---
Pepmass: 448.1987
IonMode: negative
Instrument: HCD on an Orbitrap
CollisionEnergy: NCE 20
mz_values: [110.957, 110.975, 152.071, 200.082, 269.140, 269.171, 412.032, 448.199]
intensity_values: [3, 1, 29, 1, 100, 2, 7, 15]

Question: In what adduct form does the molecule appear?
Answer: [M-H]-
Question: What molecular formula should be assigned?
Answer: C24H27N5O4
Question: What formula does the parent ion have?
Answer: C24H26N5O4-
Question: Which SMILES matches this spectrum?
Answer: COc1ccc(-c2ccc(N3CCN(C(=O)Nc4cc(OC)cc(OC)c4)CC3)nn2)cc1
